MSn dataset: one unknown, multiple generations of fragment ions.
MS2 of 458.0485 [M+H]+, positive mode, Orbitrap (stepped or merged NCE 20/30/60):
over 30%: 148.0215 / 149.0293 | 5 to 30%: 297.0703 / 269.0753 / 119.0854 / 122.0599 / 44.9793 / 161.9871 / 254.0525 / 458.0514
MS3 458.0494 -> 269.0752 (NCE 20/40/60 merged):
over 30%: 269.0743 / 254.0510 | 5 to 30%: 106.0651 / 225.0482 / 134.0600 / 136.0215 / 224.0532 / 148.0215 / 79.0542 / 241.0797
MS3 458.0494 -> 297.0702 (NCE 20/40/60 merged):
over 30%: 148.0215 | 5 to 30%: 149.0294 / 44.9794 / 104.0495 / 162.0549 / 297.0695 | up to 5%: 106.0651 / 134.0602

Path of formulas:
C22H18Cl2N3O2S+ -(C7H5Cl2NO)-> C15H13N2OS+
What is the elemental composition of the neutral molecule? C22H17Cl2N3O2S. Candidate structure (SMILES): c1c(OCc2nc3ccccc3s2)ccc(NC(=O)Nc2ccc(Cl)c(Cl)c2)c1C. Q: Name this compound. diflapolin.
